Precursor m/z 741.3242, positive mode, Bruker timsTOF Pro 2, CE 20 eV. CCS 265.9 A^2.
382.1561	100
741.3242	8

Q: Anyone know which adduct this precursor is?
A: [2M+Na]+
Q: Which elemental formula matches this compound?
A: C19H25N3O2S
Q: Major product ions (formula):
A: 382.1561 C19H25N3NaO2S+
